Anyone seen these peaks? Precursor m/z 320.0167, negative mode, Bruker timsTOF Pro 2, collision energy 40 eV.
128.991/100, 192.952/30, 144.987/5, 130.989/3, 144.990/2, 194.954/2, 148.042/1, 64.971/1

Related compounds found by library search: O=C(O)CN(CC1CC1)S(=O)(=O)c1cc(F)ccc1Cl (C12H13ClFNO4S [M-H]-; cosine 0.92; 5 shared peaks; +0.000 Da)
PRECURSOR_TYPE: [M-H]-
Which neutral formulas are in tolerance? C12H13ClFNO4S (+0.6 ppm), C7H10F3N3O6S (-0.8 ppm), C9H14ClF2NO5S (-3.0 ppm), C13H9ClFN5S (-3.6 ppm), C8H6F3N7O2S (-5.0 ppm); 85 CHNOPSFCl formulas within 10 ppm
Candidate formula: C12H13ClFNO4S
Identify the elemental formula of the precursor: C12H12ClFNO4S-
Which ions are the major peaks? 128.991 C6H3ClF-
What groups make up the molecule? carboxylic acid, sulfonamide, benzene ring, pyrrolidine, aryl fluoride, aryl chloride
Proposed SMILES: CC1CCC(C(=O)O)N1S(=O)(=O)c1cc(F)ccc1Cl
